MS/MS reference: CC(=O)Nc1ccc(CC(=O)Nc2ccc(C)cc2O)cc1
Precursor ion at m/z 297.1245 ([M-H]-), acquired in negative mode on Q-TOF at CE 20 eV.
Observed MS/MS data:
mass/charge: 122.061, 148.040, 174.056, 297.127
abundance: 80, 5, 100, 8
annotation: C7H8NO-, C8H6NO2-, C10H8NO2-, C17H17N2O3-
